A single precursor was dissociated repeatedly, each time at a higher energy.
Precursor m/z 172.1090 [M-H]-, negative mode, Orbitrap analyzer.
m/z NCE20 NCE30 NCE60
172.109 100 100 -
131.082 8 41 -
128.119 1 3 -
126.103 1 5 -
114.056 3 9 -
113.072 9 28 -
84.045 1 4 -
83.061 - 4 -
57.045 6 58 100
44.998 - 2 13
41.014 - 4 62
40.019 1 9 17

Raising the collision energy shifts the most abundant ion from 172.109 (C7H14N3O2-) to 57.045 (C2H5N2-).
- For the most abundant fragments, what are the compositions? 113.072 C5H9N2O-; 57.045 C2H5N2-; 44.998 CHO2-; 41.014 CHN2-; 40.019 C2H2N-
- Empirical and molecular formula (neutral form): C7H15N3O2
- Putative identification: N5-(1-Iminoethyl)ornithine
- Propose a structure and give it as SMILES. CC(N)=NCCCC(N)C(=O)O
